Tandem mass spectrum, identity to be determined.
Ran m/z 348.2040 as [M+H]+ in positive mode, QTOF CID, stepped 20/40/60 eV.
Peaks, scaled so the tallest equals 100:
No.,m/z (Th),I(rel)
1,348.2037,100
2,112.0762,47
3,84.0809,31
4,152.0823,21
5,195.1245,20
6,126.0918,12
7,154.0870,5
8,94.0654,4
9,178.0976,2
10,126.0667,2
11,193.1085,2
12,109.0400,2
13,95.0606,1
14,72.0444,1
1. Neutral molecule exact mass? 347.1957
2. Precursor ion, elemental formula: C17H26N5O3+
3. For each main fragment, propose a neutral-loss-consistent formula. 152.0823 C7H10N3O+; 112.0762 C6H10NO+; 84.0809 C5H10N+
4. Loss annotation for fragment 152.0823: C10H16N2O2
5. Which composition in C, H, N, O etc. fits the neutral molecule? C17H25N5O3
6. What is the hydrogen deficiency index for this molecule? 8
7. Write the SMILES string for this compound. C(C)(=O)N1CCC(C(=O)N2CCN(c3nccc(OC)n3)CC2)CC1
